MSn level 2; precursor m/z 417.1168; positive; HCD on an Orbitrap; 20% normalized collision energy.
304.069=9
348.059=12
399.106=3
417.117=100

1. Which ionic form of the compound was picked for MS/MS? [M+H]+
2. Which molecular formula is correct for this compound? C20H15F3N4O3
3. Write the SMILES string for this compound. NC1C2CN(c3nc4c(cc3F)c(=O)c(C(=O)O)cn4-c3ccc(F)cc3F)CC12
4. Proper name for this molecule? Trovafloxacin
